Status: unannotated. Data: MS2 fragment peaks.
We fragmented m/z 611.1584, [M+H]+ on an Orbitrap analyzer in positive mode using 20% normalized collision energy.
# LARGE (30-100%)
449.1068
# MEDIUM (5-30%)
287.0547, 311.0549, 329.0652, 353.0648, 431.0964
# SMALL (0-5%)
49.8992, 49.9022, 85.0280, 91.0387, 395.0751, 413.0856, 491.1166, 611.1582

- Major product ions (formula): 449.1068 C21H21O11+; 431.0964 C21H19O10+; 329.0652 C17H13O7+; 311.0549 C17H11O6+; 287.0547 C15H11O6+
- Suggest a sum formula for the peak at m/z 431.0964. C21H19O10+
- What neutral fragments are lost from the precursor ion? C6H10O5 (an anhydrohexose) to 449.1068; C6H12O6 (a hexose) to 431.0964
- Give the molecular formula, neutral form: C27H30O16
- Classification: Phenylpropanoids and polyketides > Flavonoids
- Notes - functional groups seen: phenol; alcohol; glycoside; benzene ring
- Compound: 2''-O-beta-L-galactopyranosylorientin
- SMILES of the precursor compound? O=c1cc(-c2ccc(O)c(O)c2)oc2c(C3OC(CO)C(O)C(O)C3OC3OC(CO)C(O)C(O)C3O)c(O)cc(O)c12
- Taxa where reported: Trollius ledebouri, Cannabis sativa
